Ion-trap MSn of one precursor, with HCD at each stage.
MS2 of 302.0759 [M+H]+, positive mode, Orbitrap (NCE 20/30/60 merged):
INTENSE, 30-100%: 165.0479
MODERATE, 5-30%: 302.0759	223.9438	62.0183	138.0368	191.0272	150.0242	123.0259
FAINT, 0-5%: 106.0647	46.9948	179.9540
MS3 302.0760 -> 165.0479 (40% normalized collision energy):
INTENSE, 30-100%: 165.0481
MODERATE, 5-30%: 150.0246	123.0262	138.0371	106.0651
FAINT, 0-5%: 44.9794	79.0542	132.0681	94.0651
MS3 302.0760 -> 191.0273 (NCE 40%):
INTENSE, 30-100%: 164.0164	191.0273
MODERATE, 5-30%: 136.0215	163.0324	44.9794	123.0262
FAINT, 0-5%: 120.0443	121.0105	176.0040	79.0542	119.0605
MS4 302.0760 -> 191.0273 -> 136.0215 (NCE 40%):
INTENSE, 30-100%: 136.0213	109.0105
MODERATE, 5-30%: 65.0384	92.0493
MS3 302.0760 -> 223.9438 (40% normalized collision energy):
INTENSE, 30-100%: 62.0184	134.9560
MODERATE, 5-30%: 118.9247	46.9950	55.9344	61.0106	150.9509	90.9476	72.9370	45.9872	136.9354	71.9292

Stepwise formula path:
C15H13FN3OS+ -(C7H4FNO)-> C8H9N2S+
C15H13FN3OS+ -(C6H6FN)-> C9H7N2OS+ -(C2HNO)-> C7H6NS+
1. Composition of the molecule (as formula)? C15H12FN3OS
2. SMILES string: c1cc(NC(=O)Nc2nc3ccc(C)cc3s2)ccc1F
3. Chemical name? 1-(4-fluorophenyl)-3-(6-methyl-1,3-benzothiazol-2-yl)urea
